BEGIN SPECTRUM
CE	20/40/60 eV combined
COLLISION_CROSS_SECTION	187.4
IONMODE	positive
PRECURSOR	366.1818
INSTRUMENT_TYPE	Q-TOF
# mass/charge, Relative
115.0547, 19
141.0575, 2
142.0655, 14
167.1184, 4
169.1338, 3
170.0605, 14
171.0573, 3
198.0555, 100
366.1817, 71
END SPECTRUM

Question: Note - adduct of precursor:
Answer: [M+H]+
Question: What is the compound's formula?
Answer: C21H23N3O3
Question: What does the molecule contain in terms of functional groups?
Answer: amide, lactam, benzene ring, pyridine, piperidine
Question: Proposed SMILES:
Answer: CN1CCC2(CCN(C(=O)c3ncccc3Oc3ccccc3)CC2)C1=O
